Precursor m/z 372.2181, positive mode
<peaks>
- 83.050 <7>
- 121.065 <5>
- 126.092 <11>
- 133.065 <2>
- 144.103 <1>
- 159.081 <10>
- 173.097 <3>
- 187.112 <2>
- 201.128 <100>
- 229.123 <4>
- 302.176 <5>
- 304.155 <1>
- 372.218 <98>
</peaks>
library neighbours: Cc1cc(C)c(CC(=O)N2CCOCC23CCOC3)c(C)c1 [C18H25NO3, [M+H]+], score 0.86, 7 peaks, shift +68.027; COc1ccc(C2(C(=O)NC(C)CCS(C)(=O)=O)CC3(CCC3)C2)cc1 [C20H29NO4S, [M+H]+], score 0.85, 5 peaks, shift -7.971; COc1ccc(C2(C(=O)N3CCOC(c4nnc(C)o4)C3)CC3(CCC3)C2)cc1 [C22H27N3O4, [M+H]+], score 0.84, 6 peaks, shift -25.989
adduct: [M+H]+
candidate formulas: C12H30FN7O3S (-1.8 ppm), C20H34FNS2 (-2.3 ppm), C22H29NO4 (+3.1 ppm), C11H29N7O7 (-5.4 ppm), C17H29F4NO3 (+6.6 ppm); 42 CHNOPSFCl formulas within 10 ppm
formula: C22H29NO4
smiles: COc1ccc(C2(C(=O)N3CCOC4(CCOC4)C3)CC3(CCC3)C2)cc1
instrument: Bruker timsTOF Pro 2
collision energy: 20 eV
ccs: 189.2
